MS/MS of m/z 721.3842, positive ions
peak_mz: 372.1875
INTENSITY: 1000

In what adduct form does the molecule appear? [2M+Na]+
Formula: C16H26F3N3O2
Instrument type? Bruker timsTOF Pro 2
CE: stepped 20/40/60 eV
Collision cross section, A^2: 256.2
